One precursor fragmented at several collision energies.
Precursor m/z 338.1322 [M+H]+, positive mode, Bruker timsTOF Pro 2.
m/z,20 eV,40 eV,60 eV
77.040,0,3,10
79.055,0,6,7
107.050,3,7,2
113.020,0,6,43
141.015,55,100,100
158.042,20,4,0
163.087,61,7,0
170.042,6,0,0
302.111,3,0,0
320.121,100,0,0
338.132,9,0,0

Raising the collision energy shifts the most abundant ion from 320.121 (C16H16F2N3O2+) to 141.015 (C7H3F2O+).
Annotate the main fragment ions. 320.121 C16H16F2N3O2+; 158.042 C7H6F2NO+; 141.015 C7H3F2O+; 113.020 C6H3F2+. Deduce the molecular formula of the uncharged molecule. C16H17F2N3O3. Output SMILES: C(NC(=O)c1ccc(F)cc1F)C1CC(c2nc(C)no2)CC1O. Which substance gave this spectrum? 2,4-difluoro-N-{[(1R,2R,4S)-2-hydroxy-4-(3-methyl-1,2,4-oxadiazol-5-yl)cyclopentyl]methyl}benzamide.
